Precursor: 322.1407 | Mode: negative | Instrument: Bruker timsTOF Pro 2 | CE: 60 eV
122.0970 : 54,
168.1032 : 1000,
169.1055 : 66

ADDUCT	[M-H]-
FORMULA	C15H21N3O5
PRECURSOR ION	C15H20N3O5-
RDBE	7
GROUPS	carboxylic acid, amide, pyrrolidine
SMILES	Cc1noc(COCC(=O)N2C(C(=O)O)CC3CCCCC32)n1
NAME	1-{2-[(3-methyl-1,2,4-oxadiazol-5-yl)methoxy]acetyl}-octahydro-1H-indole-2-carboxylic acid
